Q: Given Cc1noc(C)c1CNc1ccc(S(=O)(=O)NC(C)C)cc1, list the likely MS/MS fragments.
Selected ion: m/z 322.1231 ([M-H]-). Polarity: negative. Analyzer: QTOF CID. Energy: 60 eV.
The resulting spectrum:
30-100%: 91.0432	92.0505	107.0381 | 5-30%: 63.9625	64.9711	105.9974	155.0048 | 0-5%: 90.0347
